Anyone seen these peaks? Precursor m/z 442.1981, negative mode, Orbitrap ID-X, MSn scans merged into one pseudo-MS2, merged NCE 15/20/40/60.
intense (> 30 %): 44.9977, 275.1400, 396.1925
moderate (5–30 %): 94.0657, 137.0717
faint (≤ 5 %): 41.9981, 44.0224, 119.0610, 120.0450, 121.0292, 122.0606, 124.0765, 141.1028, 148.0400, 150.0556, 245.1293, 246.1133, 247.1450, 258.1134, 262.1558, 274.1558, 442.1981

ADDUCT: [M+HCOO]-
CANDIDATE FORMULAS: C20H29F2N3OS (-0.1 ppm), C22H27N3O4 (-0.7 ppm), C17H28ClN7O2 (+1.5 ppm), C16H28N7O3P (+1.9 ppm), C23H28FN3S (+2.8 ppm); 36 CHNOPSFCl formulas within 5 ppm
FORMULA: C22H27N3O4
PRECURSOR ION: C23H28N3O6-
FRAGMENTS: 396.1925 C22H26N3O4-, 275.1400 C15H19N2O3-, 44.9977 CHO2-
GROUPS: amide; benzene ring; piperidine
SMILES: c1cc2c(cc1CNC(=O)CC1CCN(C(=O)c3[nH]c(C)cc3C)CC1)OCO2
NAME: N-[(2H-1,3-BENZODIOXOL-5-YL)METHYL]-2-[1-(3,5-DIMETHYL-1H-PYRROLE-2-CARBONYL)PIPERIDIN-4-YL]ACETAMIDE
